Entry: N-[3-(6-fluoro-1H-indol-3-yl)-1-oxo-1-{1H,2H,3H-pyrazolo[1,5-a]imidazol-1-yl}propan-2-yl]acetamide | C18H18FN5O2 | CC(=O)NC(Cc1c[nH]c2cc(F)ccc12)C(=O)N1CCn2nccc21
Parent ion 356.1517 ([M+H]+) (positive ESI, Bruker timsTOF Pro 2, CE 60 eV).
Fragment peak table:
110.0721 (999), 150.0716 (189, C9H9FN+), 177.0827 (116, C10H10FN2+), 160.0566 (113, C10H7FN+), 148.0567 (85, C9H7FN+), 135.0489 (47, C8H6FN+), 108.0565 (44), 133.0454 (35, C9H6F+), 83.0610 (27, C4H7N2+), 187.0676 (26, C11H8FN2+), 84.0576 (20)
Collision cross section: 180.2
